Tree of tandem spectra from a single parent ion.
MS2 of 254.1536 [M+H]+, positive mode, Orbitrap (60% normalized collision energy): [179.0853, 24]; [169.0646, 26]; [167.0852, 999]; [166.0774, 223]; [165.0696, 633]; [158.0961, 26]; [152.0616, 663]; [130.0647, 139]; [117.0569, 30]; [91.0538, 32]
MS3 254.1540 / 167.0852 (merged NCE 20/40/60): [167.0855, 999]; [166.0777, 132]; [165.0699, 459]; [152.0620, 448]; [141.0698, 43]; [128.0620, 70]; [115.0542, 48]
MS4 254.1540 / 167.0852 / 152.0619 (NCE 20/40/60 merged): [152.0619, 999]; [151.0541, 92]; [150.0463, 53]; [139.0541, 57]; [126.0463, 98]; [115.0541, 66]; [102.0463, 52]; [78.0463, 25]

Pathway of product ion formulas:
C17H20NO+, minus C4H9NO gives C13H11+, minus CH3 gives C12H8+
FORMULA: C17H19NO
SMILES: CC1C(O)CN1C(c1ccccc1)c1ccccc1
